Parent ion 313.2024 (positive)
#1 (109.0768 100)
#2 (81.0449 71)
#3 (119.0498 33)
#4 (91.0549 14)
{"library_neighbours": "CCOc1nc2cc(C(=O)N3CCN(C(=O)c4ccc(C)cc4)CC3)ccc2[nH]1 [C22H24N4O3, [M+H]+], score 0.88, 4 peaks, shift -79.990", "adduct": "[M+H]+", "formula": "C18H24N4O", "smiles": "CCn1nccc1CN1CCN(C(=O)c2ccc(C)cc2)CC1", "instrument": "Bruker timsTOF Pro 2", "collision_energy": "40 eV", "ccs": "182.7"}
